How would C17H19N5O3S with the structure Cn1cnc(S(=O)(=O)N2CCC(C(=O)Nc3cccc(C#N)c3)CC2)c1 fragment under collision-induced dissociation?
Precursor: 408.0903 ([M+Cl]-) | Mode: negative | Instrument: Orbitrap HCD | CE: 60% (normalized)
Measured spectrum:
63.962	3	O2S-
77.965	5	NO2S-
81.045	5
94.980	6
116.050	3	C8H6N-
117.045	79	C7H5N2-
145.007	37
160.018	100
211.087	3
